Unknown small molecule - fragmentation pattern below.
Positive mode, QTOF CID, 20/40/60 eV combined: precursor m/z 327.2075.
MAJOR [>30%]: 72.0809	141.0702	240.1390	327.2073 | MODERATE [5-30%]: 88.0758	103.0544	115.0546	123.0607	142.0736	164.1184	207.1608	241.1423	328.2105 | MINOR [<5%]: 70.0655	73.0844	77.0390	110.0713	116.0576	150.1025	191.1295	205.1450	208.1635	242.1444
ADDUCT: [M+H]+
FORMULA: C20H26N2O2
SMILES: c1ccc2cc(CC(=O)NCC(C)(C)N3CCOCC3)ccc2c1
